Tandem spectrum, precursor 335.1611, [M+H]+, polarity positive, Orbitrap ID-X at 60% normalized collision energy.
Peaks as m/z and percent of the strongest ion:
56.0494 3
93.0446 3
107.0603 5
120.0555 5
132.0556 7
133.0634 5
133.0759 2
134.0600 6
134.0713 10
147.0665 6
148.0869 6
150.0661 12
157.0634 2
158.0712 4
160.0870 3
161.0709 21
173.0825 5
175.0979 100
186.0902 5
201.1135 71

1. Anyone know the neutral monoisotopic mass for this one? 334.1542
2. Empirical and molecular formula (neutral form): C18H18N6O
3. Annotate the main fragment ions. 201.1135 C11H13N4+; 175.0979 C9H11N4+; 161.0709 C9H9N2O+; 134.0713 C7H8N3+; 132.0556 C7H6N3+
4. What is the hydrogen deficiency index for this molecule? 13
5. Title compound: 2-(4-{2-methylpyrazolo[1,5-a]pyrazin-4-yl}piperazin-1-yl)-1,3-benzoxazole
6. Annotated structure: Cc1cc2c(N3CCN(c4nc5ccccc5o4)CC3)nccn2n1
